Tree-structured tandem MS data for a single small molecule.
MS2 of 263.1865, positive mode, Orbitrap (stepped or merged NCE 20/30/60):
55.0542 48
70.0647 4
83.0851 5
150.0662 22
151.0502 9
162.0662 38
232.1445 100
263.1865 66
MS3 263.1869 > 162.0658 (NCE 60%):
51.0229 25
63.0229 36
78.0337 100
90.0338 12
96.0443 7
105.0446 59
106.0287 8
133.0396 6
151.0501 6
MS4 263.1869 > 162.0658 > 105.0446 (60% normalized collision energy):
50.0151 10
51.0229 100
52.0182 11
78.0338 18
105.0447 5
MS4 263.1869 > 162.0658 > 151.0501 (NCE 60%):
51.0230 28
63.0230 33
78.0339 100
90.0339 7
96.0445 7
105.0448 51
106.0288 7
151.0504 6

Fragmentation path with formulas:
C14H23N4O+ -(C6H15N)-> C8H8N3O+ -(C2H3NO)-> C6H5N2+
- Which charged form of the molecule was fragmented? [M+H]+
- Elemental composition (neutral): C14H22N4O
- 2D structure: CNC(=O)Nc1cnc(N2CCCCC2C)c(C)c1
